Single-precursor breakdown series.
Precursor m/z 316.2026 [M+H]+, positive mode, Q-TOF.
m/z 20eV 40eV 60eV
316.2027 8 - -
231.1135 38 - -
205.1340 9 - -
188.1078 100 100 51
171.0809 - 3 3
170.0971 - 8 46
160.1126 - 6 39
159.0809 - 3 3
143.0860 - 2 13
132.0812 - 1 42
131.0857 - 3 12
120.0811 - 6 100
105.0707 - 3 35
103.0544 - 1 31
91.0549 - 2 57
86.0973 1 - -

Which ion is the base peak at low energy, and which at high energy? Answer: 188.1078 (C12H14NO+) and 120.0811 (C8H10N+), respectively.
What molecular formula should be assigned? C18H25N3O2
Molecular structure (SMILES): CC1(C)CCN1C(=O)NC(CN1CCCC1=O)c1ccccc1
